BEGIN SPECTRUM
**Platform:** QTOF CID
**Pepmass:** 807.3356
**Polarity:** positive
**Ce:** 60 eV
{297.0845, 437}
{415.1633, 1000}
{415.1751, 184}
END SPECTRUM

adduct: [2M+Na]+
neutral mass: 392.1736
formula: C23H24N2O4
fragments: 415.1633 C23H24N2NaO4+; 297.0845 C14H14N2NaO4+
groups: amide; benzene ring; furan
smiles: CN(C(=O)COc1cccc(NC(=O)c2ccco2)c1)C(C)(C)c1ccccc1
